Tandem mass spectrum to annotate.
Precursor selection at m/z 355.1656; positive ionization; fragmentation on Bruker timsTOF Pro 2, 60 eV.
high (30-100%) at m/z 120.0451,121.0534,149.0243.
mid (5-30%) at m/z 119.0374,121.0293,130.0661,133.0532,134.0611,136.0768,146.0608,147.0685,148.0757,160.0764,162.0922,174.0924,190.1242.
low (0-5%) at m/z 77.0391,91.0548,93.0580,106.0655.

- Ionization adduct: [M+H]+
- What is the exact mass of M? 354.1580
- Can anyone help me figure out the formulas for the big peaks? 174.0924 C11H12NO+, 162.0922 C10H12NO+, 149.0243 C8H5O3+, 147.0685 C9H9NO+, 136.0768 C8H10NO+, 134.0611 C8H8NO+, 121.0534 C7H7NO+, 120.0451 C7H6NO+
- What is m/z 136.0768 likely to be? C8H10NO+
- Which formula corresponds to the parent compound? C20H22N2O4
- Total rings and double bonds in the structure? 11
- Enter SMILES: COc1ccccc1N1CCC(NC(=O)c2cccc3c2OCO3)CC1
